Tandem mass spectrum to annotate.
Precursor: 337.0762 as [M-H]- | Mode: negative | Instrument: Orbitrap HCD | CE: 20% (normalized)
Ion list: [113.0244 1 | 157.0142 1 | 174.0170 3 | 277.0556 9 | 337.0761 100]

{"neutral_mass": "338.0849", "precursor_ion": "C12H17O11-", "formula": "C12H18O11", "rdbe": "4", "class": "Lipids and lipid-like molecules > Fatty Acyls > Fatty acyl glycosides", "smiles": "O=C1OC(C(O)CO)C(O)=C1OC1OC(CO)C(O)C(O)C1O", "name": "ascorbyl glucoside", "reported_from": "Lycium barbarum"}
